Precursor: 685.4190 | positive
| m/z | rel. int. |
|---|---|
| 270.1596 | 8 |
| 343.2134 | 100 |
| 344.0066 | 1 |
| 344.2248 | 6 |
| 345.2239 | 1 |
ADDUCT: [2M+H]+
FORMULA: C19H26N4O2
SMILES: CN(C)C(=O)CN1CCC(CNC(=O)c2cccc(CC#N)c2)CC1
INSTRUMENT: Bruker timsTOF Pro 2
COLLISION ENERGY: 40 eV
